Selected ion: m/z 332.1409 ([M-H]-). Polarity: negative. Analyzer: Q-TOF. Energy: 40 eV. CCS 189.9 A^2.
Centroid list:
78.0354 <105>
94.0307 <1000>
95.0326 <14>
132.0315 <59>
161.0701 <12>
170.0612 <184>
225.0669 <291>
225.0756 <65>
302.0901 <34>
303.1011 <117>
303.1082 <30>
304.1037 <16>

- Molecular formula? C20H19N3O2
- In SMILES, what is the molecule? CCC(NC(=O)c1ccc(Oc2cccnc2)cc1)c1ccncc1
